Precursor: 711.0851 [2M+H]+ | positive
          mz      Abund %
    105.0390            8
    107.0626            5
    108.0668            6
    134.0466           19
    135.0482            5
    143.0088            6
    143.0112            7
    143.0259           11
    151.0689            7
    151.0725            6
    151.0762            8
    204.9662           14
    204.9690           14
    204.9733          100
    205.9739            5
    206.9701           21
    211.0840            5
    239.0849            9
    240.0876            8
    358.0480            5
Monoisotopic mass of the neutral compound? 355.0394. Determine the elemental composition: C14H14ClN3O4S. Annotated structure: COc1ccc(S(=O)(=O)Nc2cccc(NC(N)=O)c2)cc1Cl. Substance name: [3-(3-chloro-4-methoxybenzenesulfonamido)phenyl]urea. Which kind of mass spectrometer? Bruker timsTOF Pro 2. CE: 60 eV. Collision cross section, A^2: 250.0.
